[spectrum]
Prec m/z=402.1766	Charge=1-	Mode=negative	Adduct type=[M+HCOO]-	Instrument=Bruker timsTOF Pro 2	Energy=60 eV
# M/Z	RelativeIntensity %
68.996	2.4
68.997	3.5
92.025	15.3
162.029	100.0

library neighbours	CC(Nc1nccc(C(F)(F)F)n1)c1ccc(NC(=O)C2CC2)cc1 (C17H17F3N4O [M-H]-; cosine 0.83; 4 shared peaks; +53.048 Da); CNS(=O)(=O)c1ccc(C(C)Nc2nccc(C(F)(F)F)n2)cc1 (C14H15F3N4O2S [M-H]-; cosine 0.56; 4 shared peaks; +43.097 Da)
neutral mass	357.1776
formula	C16H22F3N5O
fragments	162.029 C5H3F3N3-; 92.025 C4H2N3-
smiles	N1CCC(C2CC2C(=O)NCCNc2nccc(C(F)(F)F)n2)CC1
name	(1R,2S)-2-(piperidin-4-yl)-N-(2-{[4-(trifluoromethyl)pyrimidin-2-yl]amino}ethyl)cyclopropane-1-carboxamide
